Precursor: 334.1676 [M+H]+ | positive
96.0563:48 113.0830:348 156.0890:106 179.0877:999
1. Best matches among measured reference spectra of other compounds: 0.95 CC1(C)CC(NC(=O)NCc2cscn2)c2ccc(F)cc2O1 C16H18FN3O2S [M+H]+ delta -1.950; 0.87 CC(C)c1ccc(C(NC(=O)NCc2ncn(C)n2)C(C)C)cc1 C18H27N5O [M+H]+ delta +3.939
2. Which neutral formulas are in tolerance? C16H20FN5O2 (+0.7 ppm), C17H24N3O2P (-0.9 ppm), C11H23F4N5S (-2.1 ppm), C13H21F2N5O3 (-2.8 ppm), C11H23N7O3S (+6.0 ppm); 34 CHNOPSFCl formulas within 10 ppm
3. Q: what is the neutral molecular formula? C16H20FN5O2
4. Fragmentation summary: 179.0877 C11H12FO+, 113.0830 C4H9N4+
5. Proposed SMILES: n1cn(C)nc1CNC(=O)NC1CC(C)(C)Oc2cc(F)ccc21
6. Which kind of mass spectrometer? Bruker timsTOF Pro 2
7. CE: 20 eV
8. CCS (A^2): 180.5
